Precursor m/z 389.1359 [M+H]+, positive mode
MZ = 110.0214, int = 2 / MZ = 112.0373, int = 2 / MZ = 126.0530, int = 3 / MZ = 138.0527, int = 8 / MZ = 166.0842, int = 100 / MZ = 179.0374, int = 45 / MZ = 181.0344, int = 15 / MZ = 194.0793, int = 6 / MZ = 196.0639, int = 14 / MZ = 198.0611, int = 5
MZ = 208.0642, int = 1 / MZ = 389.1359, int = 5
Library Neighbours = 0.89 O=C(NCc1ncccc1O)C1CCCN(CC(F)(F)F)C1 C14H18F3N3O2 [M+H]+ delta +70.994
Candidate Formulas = C17H20ClF3N4O (+2.2 ppm), C14H26FO9P (-3.2 ppm), C18H23F2O5P (+9.0 ppm); 146 CHNOPSFCl formulas within 10 ppm
Formula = C17H20ClF3N4O
Precursor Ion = C17H21ClF3N4O+
Fragments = 196.0639 C9H11ClN3+, 194.0793 C8H11F3NO+, 179.0374 C9H8ClN2+, 166.0842 C7H11F3N+, 138.0527 C5H7F3N+, 126.0530 C4H7F3N+
Smiles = Cn1c(CNC(=O)C2CCCN(CC(F)(F)F)C2)nc2cccc(Cl)c21
Instrument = Bruker timsTOF Pro 2
Collision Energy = 40 eV
Ccs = 183.1
